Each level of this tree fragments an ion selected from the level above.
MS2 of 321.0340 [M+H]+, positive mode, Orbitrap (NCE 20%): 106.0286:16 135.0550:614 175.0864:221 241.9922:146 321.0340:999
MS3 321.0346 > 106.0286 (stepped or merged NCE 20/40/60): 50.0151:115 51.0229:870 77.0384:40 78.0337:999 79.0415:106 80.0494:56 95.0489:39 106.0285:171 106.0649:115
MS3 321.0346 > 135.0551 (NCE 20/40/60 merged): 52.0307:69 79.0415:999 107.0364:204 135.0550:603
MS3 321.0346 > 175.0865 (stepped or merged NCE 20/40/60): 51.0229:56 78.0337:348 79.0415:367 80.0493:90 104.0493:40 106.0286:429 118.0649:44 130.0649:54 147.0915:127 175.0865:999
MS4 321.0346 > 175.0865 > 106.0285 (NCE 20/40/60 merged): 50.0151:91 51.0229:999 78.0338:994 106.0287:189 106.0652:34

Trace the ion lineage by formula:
C13H14BrN4O+ -(C7H10BrN3)-> C6H4NO+
C13H14BrN4O+ -(C6H7BrN2)-> C7H7N2O+
C13H14BrN4O+ -(C3H3BrN2)-> C10H11N2O+ -(C4H7N)-> C6H4NO+
{"formula": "C13H13BrN4O", "smiles": "O=C(c1ccncc1)N1CC(Cn2cc(Br)cn2)C1"}
